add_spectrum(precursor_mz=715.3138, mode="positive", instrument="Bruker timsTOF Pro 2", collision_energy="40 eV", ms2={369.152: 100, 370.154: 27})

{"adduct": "[2M+Na]+", "formula": "C15H21F3N4O2"}
